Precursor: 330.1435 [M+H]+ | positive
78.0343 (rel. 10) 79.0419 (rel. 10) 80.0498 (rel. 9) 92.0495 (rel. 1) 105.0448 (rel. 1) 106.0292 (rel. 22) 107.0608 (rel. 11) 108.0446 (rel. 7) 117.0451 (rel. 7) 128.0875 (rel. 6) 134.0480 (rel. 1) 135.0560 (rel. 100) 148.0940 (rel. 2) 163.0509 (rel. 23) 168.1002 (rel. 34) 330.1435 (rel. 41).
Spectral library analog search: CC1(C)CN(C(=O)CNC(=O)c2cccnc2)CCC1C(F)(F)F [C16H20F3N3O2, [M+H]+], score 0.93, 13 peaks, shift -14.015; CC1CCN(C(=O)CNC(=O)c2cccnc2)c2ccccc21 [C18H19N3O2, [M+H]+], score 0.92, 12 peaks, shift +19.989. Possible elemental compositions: C17H22ClF2NO (+1.3 ppm), C15H18F3N3O2 (+3.4 ppm), C12H22F3N3O2S (-6.9 ppm), C10H16F5N7 (-7.6 ppm); 47 CHNOPSFCl formulas within 10 ppm. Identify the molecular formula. C15H18F3N3O2. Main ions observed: 168.1002 C7H13F3N+; 163.0509 C8H7N2O2+; 106.0292 C6H4NO+. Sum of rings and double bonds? 7. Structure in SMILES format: CC1(C)C(C(F)(F)F)CCN1C(=O)CNC(=O)c1cccnc1. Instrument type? Bruker timsTOF Pro 2. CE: 20/40/60 eV combined. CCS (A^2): 184.7.
